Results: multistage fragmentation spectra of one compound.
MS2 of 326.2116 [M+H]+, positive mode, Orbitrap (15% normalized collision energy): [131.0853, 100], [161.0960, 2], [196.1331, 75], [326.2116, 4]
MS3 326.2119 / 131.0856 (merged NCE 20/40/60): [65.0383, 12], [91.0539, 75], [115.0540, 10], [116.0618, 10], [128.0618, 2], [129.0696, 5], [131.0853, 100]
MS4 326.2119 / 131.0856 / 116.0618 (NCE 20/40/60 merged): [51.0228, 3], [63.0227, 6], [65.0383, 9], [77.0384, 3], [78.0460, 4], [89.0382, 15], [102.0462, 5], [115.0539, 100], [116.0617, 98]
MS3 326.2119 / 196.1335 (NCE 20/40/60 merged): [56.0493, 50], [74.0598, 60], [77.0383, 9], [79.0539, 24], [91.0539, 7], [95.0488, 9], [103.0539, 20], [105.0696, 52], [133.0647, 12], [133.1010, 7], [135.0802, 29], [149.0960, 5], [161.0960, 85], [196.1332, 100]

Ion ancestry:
C21H28NO2+, minus C11H17NO2 gives C10H11+, minus CH3 gives C9H8+
C21H28NO2+, minus C10H10 gives C11H18NO2+
Predicted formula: C21H27NO2. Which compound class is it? Benzenoids > Tetralins. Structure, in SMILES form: CCc1ccccc1OCC(O)CNC1CCCc2ccccc21.
